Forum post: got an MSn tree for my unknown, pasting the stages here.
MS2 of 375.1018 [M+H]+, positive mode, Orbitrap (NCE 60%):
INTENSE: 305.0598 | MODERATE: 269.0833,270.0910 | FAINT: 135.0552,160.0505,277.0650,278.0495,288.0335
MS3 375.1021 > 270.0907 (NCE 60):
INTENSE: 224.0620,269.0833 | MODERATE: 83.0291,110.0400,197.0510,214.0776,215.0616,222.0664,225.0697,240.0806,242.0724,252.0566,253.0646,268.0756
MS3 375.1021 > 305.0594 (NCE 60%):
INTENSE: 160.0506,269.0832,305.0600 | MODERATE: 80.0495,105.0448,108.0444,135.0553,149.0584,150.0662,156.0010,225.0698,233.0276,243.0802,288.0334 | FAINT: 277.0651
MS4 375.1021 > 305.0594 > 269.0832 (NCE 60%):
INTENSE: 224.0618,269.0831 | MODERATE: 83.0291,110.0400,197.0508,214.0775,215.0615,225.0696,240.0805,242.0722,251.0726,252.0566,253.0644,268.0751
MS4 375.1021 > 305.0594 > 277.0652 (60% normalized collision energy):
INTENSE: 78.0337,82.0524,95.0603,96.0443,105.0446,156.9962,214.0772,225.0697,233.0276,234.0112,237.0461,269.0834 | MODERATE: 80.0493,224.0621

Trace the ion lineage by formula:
C18H17ClFN4O2+ -(C4H6ClO)-> C14H11FN4O+
C18H17ClFN4O2+ -(CH7FO2)-> C17H10ClN4+ -(ClH)-> C17H9N4+
Question: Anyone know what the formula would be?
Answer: C18H16ClFN4O2
Question: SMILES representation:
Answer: c1(Cl)cc(Nc2ncnc3cc(OC4CCOC4)c(N)cc23)ccc1F
